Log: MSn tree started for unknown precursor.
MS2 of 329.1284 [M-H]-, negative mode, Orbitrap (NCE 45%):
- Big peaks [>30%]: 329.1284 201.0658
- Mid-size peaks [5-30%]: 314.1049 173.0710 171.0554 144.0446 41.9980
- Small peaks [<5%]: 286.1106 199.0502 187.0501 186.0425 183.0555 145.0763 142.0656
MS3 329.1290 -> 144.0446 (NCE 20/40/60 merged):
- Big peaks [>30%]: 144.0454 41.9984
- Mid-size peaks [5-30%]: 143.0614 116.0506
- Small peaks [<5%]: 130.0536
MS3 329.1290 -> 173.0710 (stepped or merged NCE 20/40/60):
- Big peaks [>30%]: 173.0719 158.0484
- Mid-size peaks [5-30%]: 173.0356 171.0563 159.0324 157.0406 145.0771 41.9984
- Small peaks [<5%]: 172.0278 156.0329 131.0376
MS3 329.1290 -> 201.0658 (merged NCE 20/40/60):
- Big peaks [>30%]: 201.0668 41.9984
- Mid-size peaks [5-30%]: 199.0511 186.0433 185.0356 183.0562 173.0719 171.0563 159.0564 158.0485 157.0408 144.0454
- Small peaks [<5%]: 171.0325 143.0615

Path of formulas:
C21H17N2O2- -(C12H11NO)-> C9H6NO-
C21H17N2O2- -(C11H8O)-> C10H9N2O-
C21H17N2O2- -(C10H8)-> C11H9N2O2-
Q: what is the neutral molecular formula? C21H18N2O2. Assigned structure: C1Cc2cc(NC(=O)c3cccc4ccccc34)ccc2N(C)C1=O.
